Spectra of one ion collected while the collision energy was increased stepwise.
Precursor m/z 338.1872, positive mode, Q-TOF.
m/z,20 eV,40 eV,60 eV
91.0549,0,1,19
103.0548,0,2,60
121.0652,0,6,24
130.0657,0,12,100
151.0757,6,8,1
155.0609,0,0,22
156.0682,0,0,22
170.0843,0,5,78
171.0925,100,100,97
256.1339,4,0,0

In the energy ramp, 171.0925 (C11H11N2+) starts as the base peak and 130.0657 (C9H8N+) ends as it.
Q: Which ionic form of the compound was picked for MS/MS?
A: [M+H]+
Q: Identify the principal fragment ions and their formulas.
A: 171.0925 C11H11N2+, 170.0843 C11H10N2+, 156.0682 C10H8N2+, 155.0609 C10H7N2+, 130.0657 C9H8N+, 121.0652 C8H9O+, 103.0548 C8H7+, 91.0549 C7H7+
Q: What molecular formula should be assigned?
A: C20H23N3O2
Q: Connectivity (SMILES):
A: COc1ccc(OC)c(CNC(c2ccccc2)c2nccn2C)c1
Q: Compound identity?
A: [(2,5-dimethoxyphenyl)methyl][(1-methyl-1H-imidazol-2-yl)(phenyl)methyl]amine
